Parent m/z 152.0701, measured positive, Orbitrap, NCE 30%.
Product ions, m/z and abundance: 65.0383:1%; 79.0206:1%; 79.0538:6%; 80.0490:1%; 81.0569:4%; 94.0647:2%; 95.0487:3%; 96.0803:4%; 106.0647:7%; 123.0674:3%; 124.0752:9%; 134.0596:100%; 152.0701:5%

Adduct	[M+H-H2O]+
Candidate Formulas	C6H13F2NS (-1.7 ppm), C8H11NO3 (-3.0 ppm)
Formula	C8H11NO3
Precursor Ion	C8H10NO2+
Np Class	Alkaloids > Nicotinic acid alkaloids > Pyridine alkaloids
Smiles	Cc1ncc(CO)c(CO)c1O
Name	pyridoxine
Reported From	Homo sapiens, Escherichia coli
